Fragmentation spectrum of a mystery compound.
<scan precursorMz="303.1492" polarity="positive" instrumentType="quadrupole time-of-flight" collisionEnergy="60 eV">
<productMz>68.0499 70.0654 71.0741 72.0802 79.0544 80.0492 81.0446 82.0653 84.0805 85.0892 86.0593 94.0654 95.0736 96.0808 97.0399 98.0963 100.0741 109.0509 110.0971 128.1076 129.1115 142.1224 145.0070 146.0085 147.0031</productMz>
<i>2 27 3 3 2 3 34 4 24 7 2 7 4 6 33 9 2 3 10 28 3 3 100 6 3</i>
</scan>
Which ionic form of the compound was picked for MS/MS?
[M+H]+
Neutral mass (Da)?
302.1413
Precursor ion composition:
C12H23N4O3S+
Major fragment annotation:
145.0070 C4H5N2O2S+, 128.1076 C7H14NO+, 110.0971 C7H12N+, 98.0963 C6H12N+, 85.0892 C5H11N+, 84.0805 C5H10N+, 81.0446 C4H5N2+, 70.0654 C4H8N+
Looking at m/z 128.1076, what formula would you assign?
C7H14NO+
The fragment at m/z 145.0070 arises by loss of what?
C8H18N2O
Based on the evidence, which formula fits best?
C12H22N4O3S
Unsaturation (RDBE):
4
Detected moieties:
tertiary amine, sulfonamide, morpholine, pyrazole
Compound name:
N-[2-(2,6-dimethylmorpholin-4-yl)ethyl]-1-methyl-1H-pyrazole-4-sulfonamide
Which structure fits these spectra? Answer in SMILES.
CC1CN(CCNS(=O)(=O)c2cnn(C)c2)CC(C)O1
